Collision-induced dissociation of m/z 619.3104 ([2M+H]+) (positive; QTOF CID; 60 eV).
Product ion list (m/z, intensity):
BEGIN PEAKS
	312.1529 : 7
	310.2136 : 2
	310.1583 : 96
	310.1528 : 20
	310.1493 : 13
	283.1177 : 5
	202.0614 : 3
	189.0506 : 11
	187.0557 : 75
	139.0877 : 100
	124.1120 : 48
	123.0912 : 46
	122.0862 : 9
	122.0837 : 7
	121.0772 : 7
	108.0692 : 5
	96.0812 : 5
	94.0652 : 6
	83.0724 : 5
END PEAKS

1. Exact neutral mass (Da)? 309.1511
2. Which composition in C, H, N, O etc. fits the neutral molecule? C15H23N3O2S
3. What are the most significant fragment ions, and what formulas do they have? 310.1583 C15H24N3O2S+, 124.1120 C8H14N+, 123.0912 C7H11N2+
4. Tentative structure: CN(C)c1ccc(S(=O)(=O)N2CCCC2C2CCC2)cn1
